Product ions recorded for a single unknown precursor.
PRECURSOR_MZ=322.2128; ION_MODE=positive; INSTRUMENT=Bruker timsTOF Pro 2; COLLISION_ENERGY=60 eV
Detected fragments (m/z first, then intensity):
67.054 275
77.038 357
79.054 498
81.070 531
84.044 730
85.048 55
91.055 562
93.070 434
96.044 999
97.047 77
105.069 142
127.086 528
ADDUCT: [M+H]+
FORMULA: C17H27N3O3
SMILES: Cc1cc(CN(C)C(=O)NC2CCOC3(CCCCC3)C2)no1
